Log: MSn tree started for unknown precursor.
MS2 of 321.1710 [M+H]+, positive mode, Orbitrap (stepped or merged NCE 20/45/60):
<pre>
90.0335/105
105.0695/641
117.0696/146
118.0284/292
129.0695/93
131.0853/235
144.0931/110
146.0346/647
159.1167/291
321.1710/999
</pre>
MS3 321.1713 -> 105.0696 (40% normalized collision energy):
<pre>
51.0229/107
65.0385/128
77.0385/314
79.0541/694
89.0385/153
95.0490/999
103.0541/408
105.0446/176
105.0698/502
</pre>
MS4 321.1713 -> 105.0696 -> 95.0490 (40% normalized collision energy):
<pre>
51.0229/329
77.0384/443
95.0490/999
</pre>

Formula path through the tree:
C19H21N4O+ -(C11H12N4O)-> C8H9+
{"formula": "C19H20N4O", "smiles": "Cc1ccccc1C1CCN(C(=O)c2ccc3n[nH]nc3c2)CC1"}
